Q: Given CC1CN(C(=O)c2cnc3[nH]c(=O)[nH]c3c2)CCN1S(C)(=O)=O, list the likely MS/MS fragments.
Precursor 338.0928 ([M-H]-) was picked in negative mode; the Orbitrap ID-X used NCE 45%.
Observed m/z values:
- tall: 258.099 [C12H12N5O2-]
- medium: 203.057 [C9H7N4O2-]; 217.072 [C10H9N4O2-]; 260.115 [C12H14N5O2-]; 338.092 [C13H16N5O4S-]
- short: 120.012 [C3H6NO2S-]; 134.036 [C6H4N3O-]; 244.083 [C11H10N5O2-]
